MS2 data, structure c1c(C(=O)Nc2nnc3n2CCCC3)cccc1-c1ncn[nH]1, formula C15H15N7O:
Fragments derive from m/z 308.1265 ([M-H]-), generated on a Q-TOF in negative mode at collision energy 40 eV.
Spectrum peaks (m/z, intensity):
135.0313 31 C5H3N4O-
143.0491 45
144.0566 100 C8H6N3-
163.0629 40 C7H7N4O-
212.0577 84
265.1204 27
266.1075 27
308.1265 74 C15H14N7O-
